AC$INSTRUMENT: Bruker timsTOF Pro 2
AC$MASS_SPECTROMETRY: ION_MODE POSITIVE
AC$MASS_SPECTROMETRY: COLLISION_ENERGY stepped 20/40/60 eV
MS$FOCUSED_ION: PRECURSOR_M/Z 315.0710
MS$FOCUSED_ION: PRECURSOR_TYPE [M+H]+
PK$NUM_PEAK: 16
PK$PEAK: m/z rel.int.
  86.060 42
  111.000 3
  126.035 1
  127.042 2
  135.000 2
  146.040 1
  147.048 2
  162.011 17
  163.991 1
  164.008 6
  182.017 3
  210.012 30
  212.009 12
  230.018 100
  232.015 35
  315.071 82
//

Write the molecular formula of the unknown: C14H13ClF2N2O2
Enter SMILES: c1cc2nc(C(F)F)cc(OCC(=O)NCC)c2cc1Cl
